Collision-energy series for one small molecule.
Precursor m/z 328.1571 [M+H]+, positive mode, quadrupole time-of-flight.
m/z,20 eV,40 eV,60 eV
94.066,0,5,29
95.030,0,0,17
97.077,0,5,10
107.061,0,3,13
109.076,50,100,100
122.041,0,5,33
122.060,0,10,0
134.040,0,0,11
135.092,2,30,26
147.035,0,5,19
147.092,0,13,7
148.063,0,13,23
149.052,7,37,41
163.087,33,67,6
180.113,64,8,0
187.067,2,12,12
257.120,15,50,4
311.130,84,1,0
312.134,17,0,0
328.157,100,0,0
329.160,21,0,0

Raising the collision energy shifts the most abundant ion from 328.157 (C17H19FN5O+) to 109.076 (C6H9N2+).
Q: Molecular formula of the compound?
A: C17H18FN5O
Q: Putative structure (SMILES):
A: Cc1c(C2CN(c3ccc(F)cc3C#N)CC2C(N)=O)cnn1C
